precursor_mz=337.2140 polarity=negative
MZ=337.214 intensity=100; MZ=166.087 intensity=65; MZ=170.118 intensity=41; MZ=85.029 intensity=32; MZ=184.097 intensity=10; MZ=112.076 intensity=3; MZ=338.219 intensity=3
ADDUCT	[M-H]-
CANDIDATE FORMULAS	C18H30N2O4 (+2.1 ppm), C16H32F2N2OS (+2.8 ppm), C17H35ClO4 (-3.3 ppm), C16H29F3N2O2 (+9.4 ppm); 23 CHNOPSFCl formulas within 10 ppm
FORMULA	C18H30N2O4
NAME	N-(1-{7,7-dimethyl-2,6-dioxa-9-azaspiro[4.5]decane-9-carbonyl}cyclohexyl)acetamide
SMILES	CC(=O)NC1(C(=O)N2CC(C)(C)OC3(CCOC3)C2)CCCCC1
INSTRUMENT	Bruker timsTOF Pro 2
COLLISION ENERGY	20 eV
CCS	180.7
